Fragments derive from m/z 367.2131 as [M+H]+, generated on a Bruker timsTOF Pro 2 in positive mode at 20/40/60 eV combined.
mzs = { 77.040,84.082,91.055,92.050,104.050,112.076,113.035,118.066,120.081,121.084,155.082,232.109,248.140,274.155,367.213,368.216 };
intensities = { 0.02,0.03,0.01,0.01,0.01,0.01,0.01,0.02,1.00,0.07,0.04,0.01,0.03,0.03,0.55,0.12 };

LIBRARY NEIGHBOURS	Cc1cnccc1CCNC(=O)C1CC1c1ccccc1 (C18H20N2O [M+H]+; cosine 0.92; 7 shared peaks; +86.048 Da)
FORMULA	C21H26N4O2
FRAGMENTS	248.140 C13H18N3O2+; 155.082 C7H11N2O2+; 120.081 C8H10N+
SMILES	CN(C(=O)NCCc1ccncc1C)C1CCCN(c2ccccc2)C1=O
